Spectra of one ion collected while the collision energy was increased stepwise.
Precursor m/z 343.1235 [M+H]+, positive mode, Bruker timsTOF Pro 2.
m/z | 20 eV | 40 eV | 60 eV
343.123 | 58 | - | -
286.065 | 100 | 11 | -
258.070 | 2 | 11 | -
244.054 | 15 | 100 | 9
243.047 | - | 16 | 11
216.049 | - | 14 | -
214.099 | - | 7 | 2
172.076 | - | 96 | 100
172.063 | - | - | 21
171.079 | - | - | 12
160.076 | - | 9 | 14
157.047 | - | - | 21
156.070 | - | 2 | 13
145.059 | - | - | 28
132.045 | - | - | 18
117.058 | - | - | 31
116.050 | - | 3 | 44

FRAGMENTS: 286.065 C14H12N3O2S+; 258.070 C13H12N3OS+; 244.054 C12H10N3OS+
FORMULA: C17H18N4O2S
SMILES: COc1ccc2c(C)cc3nnc(SCC(=O)NC4CC4)n3c2c1
